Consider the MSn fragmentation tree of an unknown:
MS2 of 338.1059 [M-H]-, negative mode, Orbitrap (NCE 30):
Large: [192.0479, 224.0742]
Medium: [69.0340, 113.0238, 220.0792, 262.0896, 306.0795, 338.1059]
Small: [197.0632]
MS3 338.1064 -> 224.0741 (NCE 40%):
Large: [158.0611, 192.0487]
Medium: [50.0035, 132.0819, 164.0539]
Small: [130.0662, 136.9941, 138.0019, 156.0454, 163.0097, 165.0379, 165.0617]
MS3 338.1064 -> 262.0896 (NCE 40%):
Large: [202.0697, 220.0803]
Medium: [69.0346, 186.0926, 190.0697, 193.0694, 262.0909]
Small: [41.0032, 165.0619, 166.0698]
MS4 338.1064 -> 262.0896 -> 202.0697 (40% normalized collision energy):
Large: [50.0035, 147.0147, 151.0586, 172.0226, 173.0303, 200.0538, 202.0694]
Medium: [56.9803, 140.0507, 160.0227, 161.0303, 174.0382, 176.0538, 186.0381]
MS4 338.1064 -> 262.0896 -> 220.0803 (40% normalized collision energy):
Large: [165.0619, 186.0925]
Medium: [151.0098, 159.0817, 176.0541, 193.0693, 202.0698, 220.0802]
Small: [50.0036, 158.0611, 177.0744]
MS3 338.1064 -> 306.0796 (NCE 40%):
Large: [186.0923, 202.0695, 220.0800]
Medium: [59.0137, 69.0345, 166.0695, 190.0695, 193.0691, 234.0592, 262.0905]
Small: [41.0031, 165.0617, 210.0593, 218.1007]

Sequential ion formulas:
C16H20NO5S- -(C5H6O3)-> C11H14NO2S-
C16H20NO5S- -(C2H4O3)-> C14H16NO2S- -(C2H4O2)-> C12H12NS-
C16H20NO5S- -(C2H4O3)-> C14H16NO2S- -(C2H2O)-> C12H14NOS-
C16H20NO5S- -(CH4O)-> C15H16NO4S-
Formula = C16H21NO5S
Smiles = COC(=O)c1c(NC(=O)CCCC(=O)O)sc2c1CCCCC2
Name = 5-{[3-(methoxycarbonyl)-5,6,7,8-tetrahydro-4H-cyclohepta[b]thien-2-yl]amino}-5-oxopentanoic acid
